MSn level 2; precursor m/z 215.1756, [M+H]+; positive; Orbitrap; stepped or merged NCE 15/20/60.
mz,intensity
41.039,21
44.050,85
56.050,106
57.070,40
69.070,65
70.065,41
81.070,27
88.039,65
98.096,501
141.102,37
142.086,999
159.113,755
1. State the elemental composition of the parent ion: C11H23N2O2+
2. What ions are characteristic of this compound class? 57.070 = butyl cation
3. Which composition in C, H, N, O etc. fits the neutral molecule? C11H22N2O2
4. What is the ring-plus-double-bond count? 2
5. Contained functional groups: primary amine, carbamate, piperidine
6. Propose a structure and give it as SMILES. CC(C)(C)OC(=O)N1CCC(CN)CC1
